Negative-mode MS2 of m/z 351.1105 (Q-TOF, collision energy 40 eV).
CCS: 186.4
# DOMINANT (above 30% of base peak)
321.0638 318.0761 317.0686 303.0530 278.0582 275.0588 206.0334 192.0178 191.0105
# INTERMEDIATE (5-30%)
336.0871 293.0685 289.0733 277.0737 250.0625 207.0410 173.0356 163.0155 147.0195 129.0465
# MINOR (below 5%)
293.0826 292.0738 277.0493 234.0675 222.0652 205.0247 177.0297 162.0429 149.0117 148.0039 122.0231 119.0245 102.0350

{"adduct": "[M-H]-", "neutral_mass": "352.1172", "candidate_formulas": "C18H16N4O4 (+1.8 ppm), C15H26ClO5P (-8.1 ppm), C11H21N4O7P (+8.5 ppm); 91 CHNOPSFCl formulas within 10 ppm", "formula": "C18H16N4O4", "smiles": "COc1cc(NC(=O)c2cnc3ccccc3n2)c(C(N)=O)cc1OC"}
